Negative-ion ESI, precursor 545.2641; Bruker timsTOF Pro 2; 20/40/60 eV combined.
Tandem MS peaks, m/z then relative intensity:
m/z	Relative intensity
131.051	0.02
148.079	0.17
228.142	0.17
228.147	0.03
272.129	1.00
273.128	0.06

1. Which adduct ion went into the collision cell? [2M-H]-
2. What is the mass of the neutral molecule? 273.1365
3. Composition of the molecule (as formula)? C16H19NO3
4. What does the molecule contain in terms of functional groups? carboxylic acid; amide; benzene ring
5. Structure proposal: C(CC(=O)NCC1CC=CC1)c1ccc(C(=O)O)cc1
6. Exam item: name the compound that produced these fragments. 4-(2-{[(cyclopent-3-en-1-yl)methyl]carbamoyl}ethyl)benzoic acid
